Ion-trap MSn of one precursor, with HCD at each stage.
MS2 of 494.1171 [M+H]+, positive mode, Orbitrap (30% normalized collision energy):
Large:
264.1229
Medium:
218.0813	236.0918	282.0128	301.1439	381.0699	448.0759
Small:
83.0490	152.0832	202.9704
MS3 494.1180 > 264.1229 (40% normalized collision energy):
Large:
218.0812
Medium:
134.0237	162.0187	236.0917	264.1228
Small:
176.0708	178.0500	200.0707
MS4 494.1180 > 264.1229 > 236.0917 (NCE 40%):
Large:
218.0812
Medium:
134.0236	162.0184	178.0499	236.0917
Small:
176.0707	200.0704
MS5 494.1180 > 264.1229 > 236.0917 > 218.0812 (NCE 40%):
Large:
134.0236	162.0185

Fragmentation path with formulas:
C23H29BrNO6+ -(C9H11BrO2)-> C14H18NO4+ -(C2H4)-> C12H14NO4+ -(H2O)-> C12H12NO3+
Question: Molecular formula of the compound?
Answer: C23H28BrNO6
Question: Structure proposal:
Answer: CCOC(=O)C1=C(N)OC2=C(C(=O)CC(C)(C)C2)C1c1cc(Br)c(OC)c(OCC)c1
